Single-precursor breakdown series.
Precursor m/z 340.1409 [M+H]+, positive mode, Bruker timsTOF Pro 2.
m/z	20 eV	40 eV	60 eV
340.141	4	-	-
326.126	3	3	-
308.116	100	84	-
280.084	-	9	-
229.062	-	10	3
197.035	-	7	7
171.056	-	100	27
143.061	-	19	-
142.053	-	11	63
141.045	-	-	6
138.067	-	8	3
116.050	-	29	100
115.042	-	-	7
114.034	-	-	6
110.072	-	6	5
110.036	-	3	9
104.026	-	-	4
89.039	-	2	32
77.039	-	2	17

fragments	308.116 C16H14N5O2+, 171.056 C10H7N2O+, 143.061 C9H7N2+, 142.053 C9H6N2+, 77.039 C6H5+
formula	C17H17N5O3
smiles	CCn1cc(NC(=O)c2cc(C(=O)OC)nn2-c2ccccc2)cn1
